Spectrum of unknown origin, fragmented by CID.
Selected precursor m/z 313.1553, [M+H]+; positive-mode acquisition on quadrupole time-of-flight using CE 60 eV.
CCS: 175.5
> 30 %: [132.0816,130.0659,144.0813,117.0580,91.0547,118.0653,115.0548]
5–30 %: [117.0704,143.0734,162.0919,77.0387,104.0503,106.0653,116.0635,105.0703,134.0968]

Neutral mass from [M+H]+: 313.1553 - 1.0073 = 312.1480 Da.
Tolerance 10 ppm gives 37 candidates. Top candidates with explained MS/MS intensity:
C15H21FN2O4 -1.6 ppm, 100%
C18H20N2O3 +2.0 ppm, 99%
C12H21N6O2P +5.3 ppm, 100%
Candidate C18H20N2O3 preferred (+2.0 ppm, RDBE 10); candidates such as C15H21FN2O4 achieve the same coverage only with more heteroatom kinds.
MS2 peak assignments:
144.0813 C10H10N+, loss of C8H11NO3
132.0816 C9H10N+, loss of C9H11NO3
130.0659 C9H8N+, loss of C9H13NO3
118.0653 C8H8N+, loss of C10H13NO3
117.0580 C8H7N+, loss of C10H14NO3
115.0548 C9H7+, loss of C9H14N2O3
91.0547 C7H7+, loss of C11H14N2O3; benzyl/tropylium
Output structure COc1cccc(NC(=O)CN2CC(O)Cc3ccccc32)c1, formula C18H20N2O3.
